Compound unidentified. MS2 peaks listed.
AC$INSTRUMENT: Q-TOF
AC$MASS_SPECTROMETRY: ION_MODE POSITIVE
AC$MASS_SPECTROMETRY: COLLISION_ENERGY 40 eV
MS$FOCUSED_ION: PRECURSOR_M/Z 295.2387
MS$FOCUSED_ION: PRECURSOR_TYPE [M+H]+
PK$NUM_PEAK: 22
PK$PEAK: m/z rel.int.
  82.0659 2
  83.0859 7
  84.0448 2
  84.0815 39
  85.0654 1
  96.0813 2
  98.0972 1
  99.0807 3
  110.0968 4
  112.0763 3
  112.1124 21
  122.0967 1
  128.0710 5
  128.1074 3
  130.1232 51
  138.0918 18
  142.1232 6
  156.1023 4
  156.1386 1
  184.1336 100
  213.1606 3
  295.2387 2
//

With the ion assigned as [M+H]+, the free molecule has mass 295.2387 - 1.0073 = 294.2314.
10 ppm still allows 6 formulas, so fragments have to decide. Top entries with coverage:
C10H30N8S 0.0 ppm, 10%
C14H31FN2O3 -1.5 ppm, 18%
C17H30N2O2 +2.4 ppm, 85%
C10H27FN8O +7.6 ppm, 34%
Looks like C17H30N2O2 is the answer: fragments fit, +2.4 ppm, RDBE 4.
Can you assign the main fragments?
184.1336 C10H18NO2+, loss of C7H13N
142.1232 C8H16NO+, loss of C9H15NO
138.0918 C8H12NO+, loss of C9H19NO
130.1232 C7H16NO+, loss of C10H15NO
112.1124 C7H14N+, loss of C10H17NO2
84.0815 C5H10N+, loss of C12H21NO2
83.0859 C6H11+, loss of C11H20N2O2
Structural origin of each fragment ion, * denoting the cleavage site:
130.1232 *N1CCC(COCC)C1
84.0815 *CC1CCN(*)C1
83.0859 *C1CCCCC1
We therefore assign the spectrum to O=C(C1CN(C2CCCCC2)C1)N1CCC(COCC)C1, a compound of formula C17H30N2O2.
